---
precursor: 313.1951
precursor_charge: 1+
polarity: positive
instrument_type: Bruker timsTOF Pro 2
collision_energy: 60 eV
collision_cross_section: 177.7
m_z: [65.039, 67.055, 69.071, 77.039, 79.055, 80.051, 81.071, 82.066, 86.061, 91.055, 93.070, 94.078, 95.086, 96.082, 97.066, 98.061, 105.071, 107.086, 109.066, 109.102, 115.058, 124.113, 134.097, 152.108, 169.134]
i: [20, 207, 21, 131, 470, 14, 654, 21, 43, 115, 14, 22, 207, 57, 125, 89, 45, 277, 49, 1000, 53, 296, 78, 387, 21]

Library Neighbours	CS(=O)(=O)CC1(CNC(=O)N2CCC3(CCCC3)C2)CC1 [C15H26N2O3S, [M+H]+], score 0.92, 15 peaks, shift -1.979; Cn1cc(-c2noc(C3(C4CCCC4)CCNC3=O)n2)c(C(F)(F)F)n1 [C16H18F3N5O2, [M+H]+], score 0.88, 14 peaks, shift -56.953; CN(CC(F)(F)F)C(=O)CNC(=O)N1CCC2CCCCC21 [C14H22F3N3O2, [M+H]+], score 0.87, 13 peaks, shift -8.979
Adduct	[M+H]+
Candidate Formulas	C16H28N2O2S (+2.2 ppm), C9H25FN8OS (+7.1 ppm), C18H26F2O2 (-7.2 ppm), C11H26F2N6S (-9.4 ppm); 23 CHNOPSFCl formulas within 10 ppm
Formula	C16H28N2O2S
Fragments	152.108 C9H14NO+; 124.113 C8H14N+; 109.102 C8H13+; 107.086 C8H11+; 95.086 C7H11+; 81.071 C6H9+; 79.055 C6H7+; 67.055 C5H7+
Smiles	S(C)C1(CNC(=O)N2CCC3CCCCC32)CCOCC1
